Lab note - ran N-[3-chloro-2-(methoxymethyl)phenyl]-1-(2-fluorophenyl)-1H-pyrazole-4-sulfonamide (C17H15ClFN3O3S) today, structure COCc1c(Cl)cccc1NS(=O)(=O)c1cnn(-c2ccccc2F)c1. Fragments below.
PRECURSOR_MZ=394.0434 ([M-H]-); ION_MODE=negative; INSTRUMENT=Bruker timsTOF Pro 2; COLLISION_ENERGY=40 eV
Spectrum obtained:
strong (>30%): 141.0456 [C9H5N2-] 159.0368 161.0524 [C9H6FN2-]
medium (5-30%): 225.0116 235.0685 394.0435 [C17H14ClFN3O3S-]
weak (<5%): 140.0377
